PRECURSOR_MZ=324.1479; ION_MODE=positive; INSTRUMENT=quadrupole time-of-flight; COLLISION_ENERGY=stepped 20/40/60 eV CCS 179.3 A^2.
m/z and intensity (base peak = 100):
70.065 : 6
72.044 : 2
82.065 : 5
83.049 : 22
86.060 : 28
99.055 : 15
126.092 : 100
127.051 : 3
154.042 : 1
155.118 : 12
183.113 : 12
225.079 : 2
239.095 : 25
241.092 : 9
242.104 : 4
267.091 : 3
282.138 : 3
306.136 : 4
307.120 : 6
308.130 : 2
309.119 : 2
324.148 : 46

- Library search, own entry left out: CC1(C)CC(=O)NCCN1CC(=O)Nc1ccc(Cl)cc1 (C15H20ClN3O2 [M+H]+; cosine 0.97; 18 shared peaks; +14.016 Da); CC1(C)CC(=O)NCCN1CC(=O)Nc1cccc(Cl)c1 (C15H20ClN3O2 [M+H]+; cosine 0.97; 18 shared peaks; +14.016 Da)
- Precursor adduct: [M+H]+
- Formula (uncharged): C16H22ClN3O2
- Assign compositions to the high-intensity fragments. 239.095 C12H16ClN2O+; 126.092 C7H12NO+; 86.060 C4H8NO+
- what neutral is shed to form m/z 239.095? C4H7NO
- Tentative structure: Cc1cc(Cl)ccc1NC(=O)CN1CCNC(=O)CC1(C)C
